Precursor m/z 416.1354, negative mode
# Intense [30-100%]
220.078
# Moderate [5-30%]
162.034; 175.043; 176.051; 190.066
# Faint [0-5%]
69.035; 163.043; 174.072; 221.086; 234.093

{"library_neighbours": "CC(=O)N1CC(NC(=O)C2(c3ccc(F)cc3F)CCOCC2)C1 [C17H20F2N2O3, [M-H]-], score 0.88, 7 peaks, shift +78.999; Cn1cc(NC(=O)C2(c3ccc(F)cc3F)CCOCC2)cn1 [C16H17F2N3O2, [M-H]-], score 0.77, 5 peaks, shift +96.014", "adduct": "[M+HCOO]-", "formula": "C18H23F2NO3S", "fragments": "220.078 C12H11FNO2-, 176.051 C10H7FNO-, 69.035 C4H5O-", "smiles": "O=C(NCC1(O)CCSCC1)C1(c2ccc(F)cc2F)CCOCC1", "instrument": "Bruker timsTOF Pro 2", "collision_energy": "60 eV", "ccs": "189.2"}
